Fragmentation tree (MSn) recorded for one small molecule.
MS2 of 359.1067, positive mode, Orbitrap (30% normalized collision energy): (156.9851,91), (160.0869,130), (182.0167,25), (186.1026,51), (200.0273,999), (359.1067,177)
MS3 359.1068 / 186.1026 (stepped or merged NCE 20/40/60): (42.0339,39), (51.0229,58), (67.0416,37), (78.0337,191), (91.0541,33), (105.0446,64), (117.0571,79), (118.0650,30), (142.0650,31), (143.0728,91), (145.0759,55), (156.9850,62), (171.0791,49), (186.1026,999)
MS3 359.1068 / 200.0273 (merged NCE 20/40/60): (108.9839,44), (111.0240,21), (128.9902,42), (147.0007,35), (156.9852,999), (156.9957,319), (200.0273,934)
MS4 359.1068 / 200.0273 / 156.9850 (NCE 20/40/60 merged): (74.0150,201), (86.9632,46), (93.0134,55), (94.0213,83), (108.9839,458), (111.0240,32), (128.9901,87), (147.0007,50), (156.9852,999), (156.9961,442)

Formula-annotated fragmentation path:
C18H17ClFN4O+, minus C7H5ClFNO gives C11H12N3+
C18H17ClFN4O+, minus C9H9N3 gives C9H8ClFNO+, minus C2H5N gives C7H3ClFO+
Determine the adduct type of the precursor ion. [M+H]+. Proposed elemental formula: C18H16ClFN4O. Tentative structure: Cc1cc(-c2cccnc2)nn1CCNC(=O)c1c(F)cccc1Cl.
